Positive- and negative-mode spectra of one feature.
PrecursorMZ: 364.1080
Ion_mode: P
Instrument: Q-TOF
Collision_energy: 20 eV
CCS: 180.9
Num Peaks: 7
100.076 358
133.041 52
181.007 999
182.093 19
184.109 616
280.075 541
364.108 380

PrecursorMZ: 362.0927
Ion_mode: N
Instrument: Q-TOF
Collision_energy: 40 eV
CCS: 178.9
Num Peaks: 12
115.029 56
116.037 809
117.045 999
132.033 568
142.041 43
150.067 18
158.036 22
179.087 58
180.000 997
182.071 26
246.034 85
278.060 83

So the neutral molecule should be 363.1007 from 364.1080 as [M+H]+; 363.1000 from 362.0927 as [M-H]-.
{"formula": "C15H17N5O4S", "fragments": "from the [M+H]+ precursor, 280.075 C12H14N3O3S+, 184.109 C8H14N3O2+, 181.007 C7H5N2O2S+, 133.041 C7H5N2O+, 100.076 C5H10NO+", "smiles": "COC1CC(c2nc(C)no2)N(S(=O)(=O)c2c[nH]c3ncccc23)C1"}
